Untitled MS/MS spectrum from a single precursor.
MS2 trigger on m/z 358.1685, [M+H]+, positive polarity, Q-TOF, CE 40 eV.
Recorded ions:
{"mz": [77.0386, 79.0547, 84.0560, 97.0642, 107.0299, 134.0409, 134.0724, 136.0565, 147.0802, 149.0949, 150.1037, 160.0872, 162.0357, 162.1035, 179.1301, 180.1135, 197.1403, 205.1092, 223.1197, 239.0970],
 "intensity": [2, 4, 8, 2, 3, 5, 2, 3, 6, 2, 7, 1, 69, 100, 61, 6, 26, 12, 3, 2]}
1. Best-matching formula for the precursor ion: C18H21FN5O2+
2. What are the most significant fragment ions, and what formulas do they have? 223.1197 C10H15N4O2+; 180.1135 C9H14N3O+; 162.0357 C9H5FNO+; 134.0409 C8H5FN+; 84.0560 C3H6N3+; 79.0547 C6H7+
3. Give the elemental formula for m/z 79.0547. C6H7+
4. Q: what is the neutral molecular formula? C18H20FN5O2
5. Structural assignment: Cn1cnnc1C1CC(O)C(CNC(=O)c2cc3cc(F)ccc3[nH]2)C1
